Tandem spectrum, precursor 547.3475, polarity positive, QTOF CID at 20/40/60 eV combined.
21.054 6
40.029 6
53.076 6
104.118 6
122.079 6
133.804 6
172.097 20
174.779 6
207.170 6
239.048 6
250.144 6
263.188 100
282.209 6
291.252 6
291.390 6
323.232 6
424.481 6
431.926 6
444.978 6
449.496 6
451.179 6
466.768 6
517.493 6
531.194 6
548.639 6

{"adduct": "[2M+Na]+", "formula": "C14H22N4O", "groups": "amide", "smiles": "CCn1nncc1C(=O)N(CC1CCC1)CC1CC1"}
